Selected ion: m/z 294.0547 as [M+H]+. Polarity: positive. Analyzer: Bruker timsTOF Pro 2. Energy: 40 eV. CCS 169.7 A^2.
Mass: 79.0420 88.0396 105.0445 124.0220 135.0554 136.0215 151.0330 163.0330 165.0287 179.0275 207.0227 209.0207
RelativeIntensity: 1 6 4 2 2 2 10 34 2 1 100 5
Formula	C12H11N3O4S
Smiles	NC(=O)OCCOC(=O)c1cnc(-c2ccncc2)s1
Name	2-(carbamoyloxy)ethyl 2-(pyridin-4-yl)-1,3-thiazole-5-carboxylate
